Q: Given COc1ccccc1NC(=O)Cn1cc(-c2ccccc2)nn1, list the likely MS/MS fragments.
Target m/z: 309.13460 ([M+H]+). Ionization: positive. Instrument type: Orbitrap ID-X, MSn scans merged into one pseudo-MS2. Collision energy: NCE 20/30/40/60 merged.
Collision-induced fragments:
abundant	121.05201, 136.07556, 309.13445
less abundant	53.03850, 65.03845, 80.04931, 91.05399, 93.05716, 104.04923, 108.04422, 109.05207, 120.04422, 121.06455, 123.06770, 124.07554, 132.04423, 133.05202, 164.07048, 165.07838, 224.10707
